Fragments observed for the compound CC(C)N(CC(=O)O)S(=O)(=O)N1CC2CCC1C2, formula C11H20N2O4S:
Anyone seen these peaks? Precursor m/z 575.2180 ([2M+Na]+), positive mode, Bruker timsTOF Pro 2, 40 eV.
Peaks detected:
# S [> 30 %]
299.1034 [C11H20N2NaO4S+]
# M [5–30 %]
174.0204 [C4H9NNaO3S+]
# W [≤ 5 %]
94.0623 [C4H9NNa+]
